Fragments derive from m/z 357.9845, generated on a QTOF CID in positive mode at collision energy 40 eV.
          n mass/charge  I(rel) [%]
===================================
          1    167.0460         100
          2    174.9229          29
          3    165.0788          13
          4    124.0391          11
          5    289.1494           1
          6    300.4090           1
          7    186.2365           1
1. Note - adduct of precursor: [M+H]+
2. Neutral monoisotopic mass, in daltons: 356.9783
3. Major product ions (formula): 174.9229 C5H4BrS+; 167.0460 C7H7N2O3+; 124.0391 C6H6NO2+
4. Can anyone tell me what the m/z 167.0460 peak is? C7H7N2O3+
5. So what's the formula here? C12H12BrN3O3S
6. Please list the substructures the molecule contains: imide, urea, pyrrolidine, thiophene, aryl bromide
7. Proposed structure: c1cc(Br)c(CNC(=O)N2CC3C(=O)NC(=O)C3C2)s1
